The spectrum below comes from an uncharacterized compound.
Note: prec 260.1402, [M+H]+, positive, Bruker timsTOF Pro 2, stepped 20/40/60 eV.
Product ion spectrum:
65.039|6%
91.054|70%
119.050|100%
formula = C14H17N3O2
smiles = Cc1noc(C(C)(C)NC(=O)c2ccccc2C)n1
